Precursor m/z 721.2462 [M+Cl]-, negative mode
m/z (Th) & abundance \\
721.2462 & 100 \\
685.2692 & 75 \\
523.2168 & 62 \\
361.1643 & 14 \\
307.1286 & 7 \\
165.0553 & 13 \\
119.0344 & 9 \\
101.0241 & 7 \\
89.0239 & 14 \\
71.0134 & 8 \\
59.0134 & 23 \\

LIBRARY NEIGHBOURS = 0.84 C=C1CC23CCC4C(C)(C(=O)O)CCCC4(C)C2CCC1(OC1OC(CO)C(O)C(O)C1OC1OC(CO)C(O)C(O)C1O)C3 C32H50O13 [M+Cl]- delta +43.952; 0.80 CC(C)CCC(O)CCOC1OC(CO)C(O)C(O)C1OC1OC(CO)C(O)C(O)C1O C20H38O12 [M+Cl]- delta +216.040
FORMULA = C32H46O16
PRECURSOR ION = C32H46ClO16-
CLASS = Lignans, neolignans and related compounds / Lignan glycosides
GROUPS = phenol; alcohol; methoxy; glycoside; benzene ring
SMILES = COc1cc(CC(COC2OC(CO)C(O)C(O)C2O)C(COC2OC(CO)C(O)C(O)C2O)Cc2ccc(O)c(OC)c2)ccc1O
NAME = Secoisolariciresinol diglucoside
INSTRUMENT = Orbitrap ID-X
COLLISION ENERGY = stepped or merged NCE 20/30/60
